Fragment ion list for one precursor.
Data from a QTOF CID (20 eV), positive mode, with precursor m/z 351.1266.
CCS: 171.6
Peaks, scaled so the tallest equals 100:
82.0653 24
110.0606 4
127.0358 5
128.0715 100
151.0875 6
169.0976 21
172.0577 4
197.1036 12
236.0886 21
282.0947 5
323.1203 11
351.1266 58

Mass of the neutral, [M+H]+ basis: 351.1266 - 1.0073 = 350.1193 Da
We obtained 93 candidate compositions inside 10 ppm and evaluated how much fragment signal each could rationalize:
C16H16F2N4O3 +0.8 ppm, 100%
C11H14N10O4 -1.8 ppm, 100%
C10H18N6O8 +2.0 ppm, 100%
Coverage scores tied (C16H16F2N4O3, C11H14N10O4); formula set to C16H16F2N4O3 (+0.8 ppm, RDBE 10).
Consistent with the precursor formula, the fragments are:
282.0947 C14H14F2NO3+, loss of C2H3N3
236.0886 C13H12F2NO+, loss of C3H5N3O2
197.1036 C8H13N4O2+, loss of C8H4F2O
128.0715 C6H10NO2+, loss of C10H7F2N3O
82.0653 C5H8N+, loss of C11H9F2N3O3
Interpreted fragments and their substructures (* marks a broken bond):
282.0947 *C1CC(C(=O)O)CC1NC(=O)Cc1cc(F)ccc1F
236.0886 *C1CC(*)C(NC(=O)Cc2cc(F)ccc2F)C1
197.1036 *NC1CC(C(=O)O)CC1n1ccnn1
128.0715 *NC1CC(C(=O)O)CC1*
Conclusion: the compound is O=C(Cc1cc(F)ccc1F)NC1CC(C(=O)O)CC1n1ccnn1, formula C16H16F2N4O3.
